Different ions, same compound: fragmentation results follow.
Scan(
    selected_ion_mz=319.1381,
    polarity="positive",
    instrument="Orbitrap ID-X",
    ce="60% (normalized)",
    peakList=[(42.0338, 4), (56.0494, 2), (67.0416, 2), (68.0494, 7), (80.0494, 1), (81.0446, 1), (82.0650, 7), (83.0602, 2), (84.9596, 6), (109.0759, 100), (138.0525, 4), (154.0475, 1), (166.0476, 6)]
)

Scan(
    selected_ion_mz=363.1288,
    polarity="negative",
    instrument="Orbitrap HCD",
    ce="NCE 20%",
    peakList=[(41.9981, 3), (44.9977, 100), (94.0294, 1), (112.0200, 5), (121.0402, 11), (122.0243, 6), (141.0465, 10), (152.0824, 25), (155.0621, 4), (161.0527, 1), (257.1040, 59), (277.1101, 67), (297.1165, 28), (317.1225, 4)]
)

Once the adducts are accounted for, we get 318.1308 from 319.1381 as [M+H]+; 318.1306 from 363.1288 as [M+HCOO]-.
1. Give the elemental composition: C13H17F3N4O2
2. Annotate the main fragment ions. from the [M+H]+ precursor, 166.0476 C6H7F3NO+; 138.0525 C5H7F3N+; 109.0759 C6H9N2+; 82.0650 C5H8N+; 68.0494 C4H6N+
3. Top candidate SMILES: CC(C(=O)N1CC(C(N)=O)C(C(F)(F)F)C1)c1cnn(C)c1
